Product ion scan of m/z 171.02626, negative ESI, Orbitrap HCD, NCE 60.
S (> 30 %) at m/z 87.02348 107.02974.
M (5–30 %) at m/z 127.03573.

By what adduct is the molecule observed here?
[M-H]-
Formula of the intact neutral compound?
C8H6F2O2
Give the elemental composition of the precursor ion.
C8H5F2O2-
Name:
3,4-Difluorophenylacetic acid
What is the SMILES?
O=C(O)Cc1ccc(F)c(F)c1
